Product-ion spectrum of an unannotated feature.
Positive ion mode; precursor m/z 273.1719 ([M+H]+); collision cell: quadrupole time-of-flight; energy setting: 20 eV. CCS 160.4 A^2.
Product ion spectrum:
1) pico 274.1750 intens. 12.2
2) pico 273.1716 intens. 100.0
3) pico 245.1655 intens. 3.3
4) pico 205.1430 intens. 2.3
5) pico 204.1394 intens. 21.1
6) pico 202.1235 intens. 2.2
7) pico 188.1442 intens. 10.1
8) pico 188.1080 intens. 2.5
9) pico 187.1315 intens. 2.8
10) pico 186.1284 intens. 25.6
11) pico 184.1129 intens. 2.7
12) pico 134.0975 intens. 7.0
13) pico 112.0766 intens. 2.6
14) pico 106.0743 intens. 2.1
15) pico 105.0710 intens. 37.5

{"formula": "C15H20N4O", "groups": "alcohol, tertiary amine, benzene ring, pyrrolidine", "smiles": "OC1(Cn2ccnn2)CCN(CCc2ccccc2)C1"}
